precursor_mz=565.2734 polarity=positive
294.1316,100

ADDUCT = [2M+Na]+
FORMULA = C13H21NO5
FRAGMENTS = 294.1316 C13H21NNaO5+
INSTRUMENT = Bruker timsTOF Pro 2
COLLISION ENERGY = 40 eV
CCS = 221.9
